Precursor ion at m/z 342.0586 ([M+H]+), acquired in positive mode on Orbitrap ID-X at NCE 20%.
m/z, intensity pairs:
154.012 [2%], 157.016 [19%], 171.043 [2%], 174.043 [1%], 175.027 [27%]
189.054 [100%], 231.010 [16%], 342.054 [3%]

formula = C13H13ClFN5OS
smiles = Cc1c(Cl)c(C(=O)NNC(=S)Nc2ccc(F)cc2)nn1C
